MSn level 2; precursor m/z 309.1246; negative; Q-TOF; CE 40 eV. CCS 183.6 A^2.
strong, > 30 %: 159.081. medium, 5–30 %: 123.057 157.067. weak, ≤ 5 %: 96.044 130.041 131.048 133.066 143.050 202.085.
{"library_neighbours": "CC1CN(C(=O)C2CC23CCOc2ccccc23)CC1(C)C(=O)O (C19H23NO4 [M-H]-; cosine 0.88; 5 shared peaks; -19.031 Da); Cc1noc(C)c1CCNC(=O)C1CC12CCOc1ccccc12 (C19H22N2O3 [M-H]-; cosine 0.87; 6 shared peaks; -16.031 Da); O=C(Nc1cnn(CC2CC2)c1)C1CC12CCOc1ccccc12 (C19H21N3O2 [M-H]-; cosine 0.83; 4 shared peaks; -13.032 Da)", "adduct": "[M-H]-", "formula": "C18H18N2O3", "precursor_ion": "C18H17N2O3-", "groups": "amide; benzene ring; pyridine", "smiles": "O=C(NCc1ncccc1O)C1CC12CCOc1ccccc12"}
